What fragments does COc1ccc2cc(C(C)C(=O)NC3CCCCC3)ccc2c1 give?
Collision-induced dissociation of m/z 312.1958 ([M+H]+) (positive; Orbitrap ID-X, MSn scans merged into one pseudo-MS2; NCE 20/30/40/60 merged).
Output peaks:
{"mz": [55.0541,83.0853,100.1119,115.0542,128.0620,129.0698,130.0651,141.0698,142.0777,152.0620,153.0698,154.0776,155.0853,169.0648,170.0726,185.0961,187.1117,230.1177,312.1957], "RelativeIntensity": [0.129,0.040,0.149,0.112,0.043,0.030,0.032,0.416,0.105,0.205,0.193,0.184,0.070,0.136,0.414,1.000,0.033,0.127,0.827], "annotation": ["C4H7+","C6H11+","C6H14N+","C9H7+","C10H8+","C10H9+","","C11H9+","C11H10+","C12H8+","C12H9+","C12H10+","C12H11+","C12H9O+","C12H10O+","C13H13O+","C13H15O+","C14H16NO2+","C20H26NO2+"]}
